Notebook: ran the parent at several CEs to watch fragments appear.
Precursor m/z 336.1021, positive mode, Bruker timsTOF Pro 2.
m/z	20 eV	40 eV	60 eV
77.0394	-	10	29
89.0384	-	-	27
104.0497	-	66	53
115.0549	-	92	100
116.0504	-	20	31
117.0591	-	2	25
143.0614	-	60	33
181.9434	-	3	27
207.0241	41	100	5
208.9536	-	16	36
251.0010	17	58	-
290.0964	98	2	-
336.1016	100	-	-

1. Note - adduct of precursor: [M+H]+
2. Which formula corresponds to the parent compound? C15H17N3O4S
3. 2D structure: CC1(C(=O)O)CCN(S(=O)(=O)c2cnn(-c3ccccc3)c2)C1
